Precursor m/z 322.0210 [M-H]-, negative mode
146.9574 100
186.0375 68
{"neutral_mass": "323.0286", "formula": "C14H13NO4S2", "smiles": "O=C(O)c1sccc1S(=O)(=O)N1CCCc2ccccc21", "instrument": "Orbitrap ID-X", "collision_energy": "NCE 30%"}
